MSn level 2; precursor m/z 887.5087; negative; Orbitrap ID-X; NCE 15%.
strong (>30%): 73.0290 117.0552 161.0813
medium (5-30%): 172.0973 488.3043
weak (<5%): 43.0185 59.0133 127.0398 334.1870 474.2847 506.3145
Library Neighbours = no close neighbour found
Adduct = [M+HCOO]-
Formula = C43H74N2O14
Fragments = 161.0813 C7H13O4-, 117.0552 C5H9O3-, 73.0290 C3H5O2-
Diagnostic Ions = 59.0133 = acetate or sugar cross-ring ion
Name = Spiramycin
Smiles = COC1C(O)CC(=O)OC(C)CC=CC=CC(OC2CCC(N(C)C)C(C)O2)C(C)CC(CC=O)C1OC1OC(C)C(OC2CC(C)(O)C(O)C(C)O2)C(N(C)C)C1O
Reported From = Streptomyces ambofaciens, Streptomyces albofaciens
